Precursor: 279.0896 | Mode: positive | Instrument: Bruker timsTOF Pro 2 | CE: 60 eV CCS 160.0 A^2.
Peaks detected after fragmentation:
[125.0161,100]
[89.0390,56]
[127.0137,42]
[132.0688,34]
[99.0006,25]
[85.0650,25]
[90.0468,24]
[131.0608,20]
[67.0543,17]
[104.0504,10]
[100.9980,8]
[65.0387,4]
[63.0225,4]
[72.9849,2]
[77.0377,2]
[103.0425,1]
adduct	[M+H]+
neutral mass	278.0822
candidate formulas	C11H18O6S (-0.3 ppm), C14H15ClN2O2 (+0.4 ppm), C6H13F3N4O5 (-5.3 ppm), C10H8F2N8 (-6.0 ppm), C15H10N4O2 (+7.0 ppm); 37 CHNOPSFCl formulas within 10 ppm
formula	C14H15ClN2O2
fragments	132.0688 C8H8N2+, 125.0161 C7H6Cl+, 89.0390 C7H5+
smiles	CC1CCC(c2nc(Cc3ccc(Cl)cc3)no2)O1
